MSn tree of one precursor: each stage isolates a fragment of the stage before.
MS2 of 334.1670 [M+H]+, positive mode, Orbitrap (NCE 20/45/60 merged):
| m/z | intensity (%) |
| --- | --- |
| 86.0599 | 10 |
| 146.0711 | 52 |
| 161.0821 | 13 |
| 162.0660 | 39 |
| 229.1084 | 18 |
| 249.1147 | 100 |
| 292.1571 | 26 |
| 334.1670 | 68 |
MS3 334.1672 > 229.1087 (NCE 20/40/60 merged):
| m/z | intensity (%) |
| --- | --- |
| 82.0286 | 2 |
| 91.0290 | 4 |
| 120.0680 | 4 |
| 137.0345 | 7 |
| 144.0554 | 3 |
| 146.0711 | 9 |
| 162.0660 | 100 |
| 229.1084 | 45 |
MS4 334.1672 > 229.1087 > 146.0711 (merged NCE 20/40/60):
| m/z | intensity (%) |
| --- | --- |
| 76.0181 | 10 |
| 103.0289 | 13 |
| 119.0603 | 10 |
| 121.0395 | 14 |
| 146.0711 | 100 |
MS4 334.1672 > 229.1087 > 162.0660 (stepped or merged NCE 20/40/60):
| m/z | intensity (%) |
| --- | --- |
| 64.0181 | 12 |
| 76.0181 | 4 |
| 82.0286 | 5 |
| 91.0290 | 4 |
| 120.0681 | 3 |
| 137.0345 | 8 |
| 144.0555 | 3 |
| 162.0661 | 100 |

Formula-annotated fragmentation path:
C16H21FN5O2+ -(C4H8FNO)-> C12H13N4O+ -(C4H5NO)-> C8H8N3+
Top-ranked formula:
C16H20FN5O2
2D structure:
C(C)(C)(F)c1nc(-c2ccnc(N3CCN(C(C)=O)CC3)c2)no1
